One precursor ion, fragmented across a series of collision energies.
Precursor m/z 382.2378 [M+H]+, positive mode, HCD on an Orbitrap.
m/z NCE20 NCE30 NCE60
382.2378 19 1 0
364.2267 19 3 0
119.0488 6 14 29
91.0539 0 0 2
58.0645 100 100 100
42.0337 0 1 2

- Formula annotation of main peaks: 364.2267 C24H30NO2+, 119.0488 C8H7O+, 58.0645 C3H8N+
- What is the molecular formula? C24H31NO3
- Proposed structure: Cc1ccc(C(=O)Oc2ccc(C(CN(C)C)C3(O)CCCCC3)cc2)cc1
- Name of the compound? Ansofaxine
